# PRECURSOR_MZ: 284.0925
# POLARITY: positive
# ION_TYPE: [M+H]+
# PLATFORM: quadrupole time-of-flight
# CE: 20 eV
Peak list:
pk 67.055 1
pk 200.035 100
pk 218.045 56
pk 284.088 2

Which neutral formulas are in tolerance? C10H19Cl2N3O2 (-0.7 ppm), C16H13NO4 (+2.7 ppm), C8H14F5NO4 (+3.3 ppm), C6H12ClF2N9 (-7.1 ppm); 33 CHNOPSFCl formulas within 10 ppm
Q: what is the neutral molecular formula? C16H13NO4
Best-matching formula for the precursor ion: C16H14NO4+
Proposed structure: O=C(O)c1cccc(N2C(=O)C3C4C=CC(C4)C3C2=O)c1
